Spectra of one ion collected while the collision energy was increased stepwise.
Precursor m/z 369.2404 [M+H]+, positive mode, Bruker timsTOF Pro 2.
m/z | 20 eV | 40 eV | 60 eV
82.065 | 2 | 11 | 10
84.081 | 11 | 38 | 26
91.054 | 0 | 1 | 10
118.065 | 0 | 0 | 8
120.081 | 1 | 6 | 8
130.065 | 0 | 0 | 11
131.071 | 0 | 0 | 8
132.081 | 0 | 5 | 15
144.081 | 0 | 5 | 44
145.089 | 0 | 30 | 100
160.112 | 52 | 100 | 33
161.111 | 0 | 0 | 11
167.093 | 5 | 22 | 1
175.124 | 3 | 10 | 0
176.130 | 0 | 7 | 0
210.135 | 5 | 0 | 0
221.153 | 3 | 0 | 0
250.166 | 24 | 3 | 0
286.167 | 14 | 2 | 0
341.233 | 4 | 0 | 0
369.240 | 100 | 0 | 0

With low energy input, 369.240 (C20H29N6O+) is the prominent product ion; with high energy input, 145.089 (C10H11N+) is.
Major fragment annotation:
286.167 C15H20N5O+, 250.166 C12H20N5O+, 167.093 C7H11N4O+, 160.112 C11H14N+, 145.089 C10H11N+, 144.081 C10H10N+, 132.081 C9H10N+, 130.065 C9H8N+
Assigned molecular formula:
C20H28N6O
Structure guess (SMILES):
Cc1c(C(=O)N2Cc3ccccc3N(C)CC2C)nnn1C1CCNCC1
